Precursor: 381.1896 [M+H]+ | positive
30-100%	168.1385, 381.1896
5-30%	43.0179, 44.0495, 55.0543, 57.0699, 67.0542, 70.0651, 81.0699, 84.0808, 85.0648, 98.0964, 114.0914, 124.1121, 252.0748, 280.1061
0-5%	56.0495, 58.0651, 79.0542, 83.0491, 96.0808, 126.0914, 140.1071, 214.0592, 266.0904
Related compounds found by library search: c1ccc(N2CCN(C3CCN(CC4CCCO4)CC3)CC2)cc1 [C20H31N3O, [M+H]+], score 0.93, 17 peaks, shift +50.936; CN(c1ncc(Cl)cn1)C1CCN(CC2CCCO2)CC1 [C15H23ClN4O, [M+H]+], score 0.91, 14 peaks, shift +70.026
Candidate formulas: C19H23F3N4O (-0.2 ppm), C18H34Cl2N2S (+0.9 ppm), C16H30ClFN4OS (+2.7 ppm), C20H28O7 (-3.1 ppm), C24H28O2S (+3.5 ppm); 34 CHNOPSFCl formulas within 5 ppm
Formula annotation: C19H23F3N4O
Note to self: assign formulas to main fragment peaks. 168.1385 C10H18NO+, 124.1121 C8H14N+, 114.0914 C6H12NO+, 98.0964 C6H12N+, 85.0648 C5H9O+, 84.0808 C5H10N+, 70.0651 C4H8N+, 43.0179 C2H3O+
Q: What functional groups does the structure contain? tertiary amine, benzene ring, piperidine, pyrimidine, trifluoromethyl
Which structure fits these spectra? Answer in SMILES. FC(F)(F)c1nc(NC2CCN(CC3CCCO3)CC2)c2ccccc2n1
Instrument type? Orbitrap ID-X
CE: NCE 20/45/60 merged
